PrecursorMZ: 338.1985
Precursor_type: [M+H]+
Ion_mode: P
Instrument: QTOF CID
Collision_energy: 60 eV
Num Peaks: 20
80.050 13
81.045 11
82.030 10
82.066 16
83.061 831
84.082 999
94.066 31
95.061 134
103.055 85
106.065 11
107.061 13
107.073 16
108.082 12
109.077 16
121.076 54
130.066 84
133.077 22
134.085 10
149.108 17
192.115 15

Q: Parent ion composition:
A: C19H24N5O+
Q: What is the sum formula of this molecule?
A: C19H23N5O
Q: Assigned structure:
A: Cn1nccc1C1CCCCN1C(=O)NCCc1cccc(C#N)c1
